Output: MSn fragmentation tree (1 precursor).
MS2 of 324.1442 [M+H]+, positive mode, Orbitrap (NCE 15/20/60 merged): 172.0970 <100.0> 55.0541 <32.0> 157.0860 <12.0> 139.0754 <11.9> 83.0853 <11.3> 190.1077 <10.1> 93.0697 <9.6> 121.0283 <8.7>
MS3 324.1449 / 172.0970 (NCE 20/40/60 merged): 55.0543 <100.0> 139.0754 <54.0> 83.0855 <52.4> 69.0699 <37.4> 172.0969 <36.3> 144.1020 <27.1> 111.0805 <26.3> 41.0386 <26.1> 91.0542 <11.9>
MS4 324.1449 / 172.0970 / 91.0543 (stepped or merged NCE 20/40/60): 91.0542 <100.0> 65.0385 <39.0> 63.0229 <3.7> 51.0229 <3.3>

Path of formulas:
C16H22NO6+, minus C8H8O3 gives C8H14NO3+, minus CH7NO3 gives C7H7+
{"formula": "C16H21NO6", "smiles": "COC(=O)c1ccc(OC(=O)CCCCCCC(=O)NO)cc1", "name": "Remetinostat"}
